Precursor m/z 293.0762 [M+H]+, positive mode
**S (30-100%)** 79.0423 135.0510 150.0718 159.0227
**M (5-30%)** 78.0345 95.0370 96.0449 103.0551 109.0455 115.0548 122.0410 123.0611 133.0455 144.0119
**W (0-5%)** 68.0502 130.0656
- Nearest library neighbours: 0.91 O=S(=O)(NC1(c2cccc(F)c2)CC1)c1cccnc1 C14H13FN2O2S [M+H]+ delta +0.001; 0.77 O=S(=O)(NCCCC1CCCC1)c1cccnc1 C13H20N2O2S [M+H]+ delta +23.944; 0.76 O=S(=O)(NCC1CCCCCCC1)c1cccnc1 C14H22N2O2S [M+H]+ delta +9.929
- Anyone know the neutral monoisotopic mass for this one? 292.0682
- Candidate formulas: C9H16F4N2S2 (-0.6 ppm), C14H13FN2O2S (+2.6 ppm), C11H11F3N2O4 (+6.3 ppm), C14H8N6O2 (-6.7 ppm), C8H13ClF4N4O (-8.5 ppm); 54 CHNOPSFCl formulas within 10 ppm
- Which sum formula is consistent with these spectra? C14H13FN2O2S
- What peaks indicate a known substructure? 109.0455 = fluorobenzyl
- Rings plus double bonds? 9
- Assigned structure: O=S(=O)(NC1(c2ccccc2F)CC1)c1cccnc1
- Which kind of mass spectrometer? Bruker timsTOF Pro 2
- CE: 40 eV
- Collision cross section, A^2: 160.8
